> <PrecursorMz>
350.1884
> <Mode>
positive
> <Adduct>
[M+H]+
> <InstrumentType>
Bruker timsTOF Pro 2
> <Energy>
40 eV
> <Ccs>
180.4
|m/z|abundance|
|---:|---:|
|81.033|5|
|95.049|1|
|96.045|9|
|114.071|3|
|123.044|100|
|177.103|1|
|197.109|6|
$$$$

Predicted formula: C18H24FN3O3. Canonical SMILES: FC1CC(CN(C)C(=O)c2cc(C)oc2C)N(Cc2cc(C)no2)C1.
